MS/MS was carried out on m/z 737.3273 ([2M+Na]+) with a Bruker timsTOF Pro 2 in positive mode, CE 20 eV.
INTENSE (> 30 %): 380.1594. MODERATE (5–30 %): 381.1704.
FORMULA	C19H23N3O4
